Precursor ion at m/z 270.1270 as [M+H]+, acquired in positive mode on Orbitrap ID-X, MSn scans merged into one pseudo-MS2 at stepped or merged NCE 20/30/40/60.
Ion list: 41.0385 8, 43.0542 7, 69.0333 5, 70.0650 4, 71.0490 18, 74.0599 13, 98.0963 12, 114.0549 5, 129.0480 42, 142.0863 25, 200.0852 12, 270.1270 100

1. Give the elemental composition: C12H19N3O2S
2. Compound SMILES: C1OCCC1N(CC)C(=O)c1nnc(C(C)C)s1
